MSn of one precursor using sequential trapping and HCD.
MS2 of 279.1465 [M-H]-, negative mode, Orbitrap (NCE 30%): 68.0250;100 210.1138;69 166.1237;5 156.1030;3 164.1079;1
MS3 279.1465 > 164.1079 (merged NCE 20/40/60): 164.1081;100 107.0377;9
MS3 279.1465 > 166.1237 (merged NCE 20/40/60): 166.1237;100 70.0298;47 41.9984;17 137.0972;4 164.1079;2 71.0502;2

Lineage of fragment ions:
C13H19N4O3- -(C3H5N3O2)-> C10H14NO-
C13H19N4O3- -(C3H3N3O2)-> C10H16NO-
Q: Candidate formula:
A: C13H20N4O3
Q: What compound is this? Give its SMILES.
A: O=C(O)CCC1CCCN(C(=O)CCn2cncn2)C1
